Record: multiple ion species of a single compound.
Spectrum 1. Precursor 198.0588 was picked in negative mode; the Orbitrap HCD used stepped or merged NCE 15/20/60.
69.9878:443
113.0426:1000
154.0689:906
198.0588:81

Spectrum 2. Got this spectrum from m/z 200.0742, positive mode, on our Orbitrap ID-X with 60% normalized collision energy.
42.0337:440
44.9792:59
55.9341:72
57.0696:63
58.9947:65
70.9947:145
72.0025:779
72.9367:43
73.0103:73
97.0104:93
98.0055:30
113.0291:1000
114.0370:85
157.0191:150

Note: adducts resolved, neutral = 199.0661 from 198.0588 as [M-H]-, 199.0669 from 200.0742 as [M+H]+.
MolecularFormula: C9H13NO2S. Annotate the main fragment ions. from the [M-H]- precursor, 154.0689 C8H12NS-. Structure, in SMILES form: Cc1nc(CC(C)C)c(C(=O)O)s1. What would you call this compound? 2-methyl-4-(2-methylpropyl)-1,3-thiazole-5-carboxylic acid.
